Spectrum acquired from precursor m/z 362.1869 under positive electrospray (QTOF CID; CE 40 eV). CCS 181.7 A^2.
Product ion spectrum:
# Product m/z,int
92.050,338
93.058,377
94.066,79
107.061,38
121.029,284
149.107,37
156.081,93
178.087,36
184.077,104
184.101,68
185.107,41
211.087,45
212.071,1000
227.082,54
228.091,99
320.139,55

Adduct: [M+H]+. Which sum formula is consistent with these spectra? C22H23N3O2. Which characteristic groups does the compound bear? amide, benzene ring, pyridine. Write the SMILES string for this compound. CC(C)N(Cc1cccnc1)C(=O)c1cccc(OCc2cccnc2)c1.
